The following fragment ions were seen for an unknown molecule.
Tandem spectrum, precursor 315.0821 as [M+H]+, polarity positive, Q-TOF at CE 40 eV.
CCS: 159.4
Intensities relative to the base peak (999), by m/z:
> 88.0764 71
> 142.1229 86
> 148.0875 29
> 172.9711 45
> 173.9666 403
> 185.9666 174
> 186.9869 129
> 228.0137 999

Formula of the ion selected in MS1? C12H20BrN4O+. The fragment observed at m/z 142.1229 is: C8H16NO+. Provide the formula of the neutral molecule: C12H19BrN4O. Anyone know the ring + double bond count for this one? 5. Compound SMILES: CC(C)(CNc1ncncc1Br)N1CCOCC1.
